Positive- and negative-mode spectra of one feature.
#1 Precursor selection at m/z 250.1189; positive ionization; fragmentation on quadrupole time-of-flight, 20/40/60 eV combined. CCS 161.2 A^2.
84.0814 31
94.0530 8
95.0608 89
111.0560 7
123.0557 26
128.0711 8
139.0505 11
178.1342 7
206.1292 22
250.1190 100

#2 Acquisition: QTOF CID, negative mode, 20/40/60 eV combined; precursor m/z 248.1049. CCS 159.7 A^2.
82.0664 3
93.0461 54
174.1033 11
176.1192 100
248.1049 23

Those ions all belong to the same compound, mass 249.1116 from 250.1189 as [M+H]+; 249.1122 from 248.1049 as [M-H]-.
{"formula": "C12H15N3O3", "fragments": "from the [M+H]+ precursor, 206.1292 C11H16N3O+; 123.0557 C6H7N2O+; 95.0608 C5H7N2+; 94.0530 C5H6N2+; 84.0814 C5H10N+", "smiles": "C1CCC(C(=O)O)N(C(=O)c2ccnc(C)n2)C1"}
